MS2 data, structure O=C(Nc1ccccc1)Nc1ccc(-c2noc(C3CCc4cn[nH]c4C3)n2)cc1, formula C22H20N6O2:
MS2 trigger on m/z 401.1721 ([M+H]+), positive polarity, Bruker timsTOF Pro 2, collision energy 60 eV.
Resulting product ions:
77.039 <15>(C6H5+) 80.050 <7>(C5H6N+) 81.045 <9>(C4H5N2+) 93.058 <10>(C6H7N+) 94.066 <50>(C6H8N+) 104.050 <6>(C7H6N+) 121.076 <100>(C7H9N2+)
